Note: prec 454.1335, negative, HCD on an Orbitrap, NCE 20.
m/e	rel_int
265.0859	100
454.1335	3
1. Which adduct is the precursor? [M-H]-
2. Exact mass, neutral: 455.1403
3. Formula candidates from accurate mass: C16H24ClF6N3O3 (-0.6 ppm), C19H24Cl2FN7O (+1.0 ppm), C24H25NO6S (+1.1 ppm), C12H26ClF3N7O4P (-3.7 ppm); 132 CHNOPSFCl formulas within 5 ppm
4. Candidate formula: C24H25NO6S
5. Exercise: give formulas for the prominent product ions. 265.0859 C17H13O3-
6. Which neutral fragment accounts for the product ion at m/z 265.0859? C7H11NO3S
7. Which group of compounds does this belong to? Carboxylic acids and derivatives / Amino acids, peptides, and analogues
8. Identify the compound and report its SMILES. O=C(O)C(CCSC)NC(=O)COc1ccc2c(C)c(Cc3ccccc3)c(=O)oc2c1
9. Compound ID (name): EiM07-17099
